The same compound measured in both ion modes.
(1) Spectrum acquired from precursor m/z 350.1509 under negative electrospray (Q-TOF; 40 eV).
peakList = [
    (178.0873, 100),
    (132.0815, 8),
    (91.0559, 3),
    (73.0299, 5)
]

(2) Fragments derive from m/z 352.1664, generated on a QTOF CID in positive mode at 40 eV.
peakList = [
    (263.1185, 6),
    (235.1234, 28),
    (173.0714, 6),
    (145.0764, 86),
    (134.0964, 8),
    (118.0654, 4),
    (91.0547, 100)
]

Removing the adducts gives 351.1582 from 350.1509 as [M-H]-; 351.1591 from 352.1664 as [M+H]+.
1. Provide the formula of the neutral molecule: C20H21N3O3
2. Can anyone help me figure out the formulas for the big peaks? from the [M-H]- precursor, 178.0873 C10H12NO2-; 132.0815 C9H10N-; 73.0299 C3H5O2-
3. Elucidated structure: CC(C(=O)O)N(Cc1ccccc1)C(=O)Cc1nn(C)c2ccccc12
4. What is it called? 2-[N-benzyl-2-(1-methyl-1H-indazol-3-yl)acetamido]propanoic acid
